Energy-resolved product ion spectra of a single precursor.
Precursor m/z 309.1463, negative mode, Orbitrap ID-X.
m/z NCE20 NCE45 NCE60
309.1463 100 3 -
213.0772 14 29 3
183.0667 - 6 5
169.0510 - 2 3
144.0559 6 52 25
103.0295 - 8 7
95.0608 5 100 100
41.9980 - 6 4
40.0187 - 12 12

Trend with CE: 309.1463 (C16H17N6O-) dominant early, 95.0608 (C5H7N2-) dominant late.
ADDUCT: [M-H]-
FRAGMENTS: 213.0772 C11H9N4O-, 144.0559 C8H6N3-, 95.0608 C5H7N2-, 40.0187 C2H2N-
FORMULA: C16H18N6O
SMILES: N(CCn1nc(C)cc1C)C(=O)c1cc(-c2ccccn2)n[nH]1
